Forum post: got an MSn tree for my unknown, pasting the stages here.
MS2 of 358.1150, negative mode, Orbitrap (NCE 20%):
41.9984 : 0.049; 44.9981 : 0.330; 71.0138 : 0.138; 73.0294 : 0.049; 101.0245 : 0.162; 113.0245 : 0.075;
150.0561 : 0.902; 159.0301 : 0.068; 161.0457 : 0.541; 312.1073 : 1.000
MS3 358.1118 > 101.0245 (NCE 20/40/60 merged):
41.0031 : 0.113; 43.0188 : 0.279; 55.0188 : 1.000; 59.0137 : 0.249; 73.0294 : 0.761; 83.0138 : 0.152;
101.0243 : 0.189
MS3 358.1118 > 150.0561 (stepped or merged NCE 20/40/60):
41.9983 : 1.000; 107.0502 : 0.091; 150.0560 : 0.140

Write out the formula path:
C15H20NO9- -(C11H15NO6)-> C4H5O3-
C15H20NO9- -(C7H12O7)-> C8H8NO2-
Adduct: [M+HCOO]-
Formula: C14H19NO7
Smiles: c1(C(OC2OC(CO)C(O)C(O)C2O)C(N)=O)ccccc1
Name: (2R)-2-phenyl-2-[(2S,3R,4S,5S,6R)-3,4,5-trihydroxy-6-(hydroxymethyl)oxan-2-yl]oxyacetamide
